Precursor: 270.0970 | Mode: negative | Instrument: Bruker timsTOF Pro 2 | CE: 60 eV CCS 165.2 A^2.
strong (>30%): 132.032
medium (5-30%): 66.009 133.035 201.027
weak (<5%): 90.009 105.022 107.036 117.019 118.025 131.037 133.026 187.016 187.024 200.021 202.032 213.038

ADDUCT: [M-H]-
FORMULA: C11H12F3N5
SMILES: FC(F)(F)c1nc(NC2CCCC2)c2nc[nH]c2n1
NAME: N-cyclopentyl-2-(trifluoromethyl)-9H-purin-6-amine
